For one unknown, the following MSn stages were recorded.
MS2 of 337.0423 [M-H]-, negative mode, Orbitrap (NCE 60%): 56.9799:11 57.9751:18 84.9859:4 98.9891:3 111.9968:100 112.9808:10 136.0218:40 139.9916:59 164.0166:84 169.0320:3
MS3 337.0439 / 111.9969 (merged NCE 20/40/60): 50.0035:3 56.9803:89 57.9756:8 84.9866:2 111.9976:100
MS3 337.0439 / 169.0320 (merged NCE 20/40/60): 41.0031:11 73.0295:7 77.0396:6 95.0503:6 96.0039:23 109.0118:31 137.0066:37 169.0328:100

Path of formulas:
C13H13N4O3S2-, minus C10H11NO3S gives C3H2N3S-
C13H13N4O3S2-, minus C5H4N4OS gives C8H9O2S-
From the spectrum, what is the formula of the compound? C13H14N4O3S2
Proposed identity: methyl 2-{[(1H-1,2,4-triazol-3-ylsulfanyl)acetyl]amino}-5,6-dihydro-4H-cyclopenta[b]thiophene-3-carboxylate
Enter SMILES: O(C)C(=O)c1c(NC(=O)CSc2ncn[nH]2)sc2c1CCC2
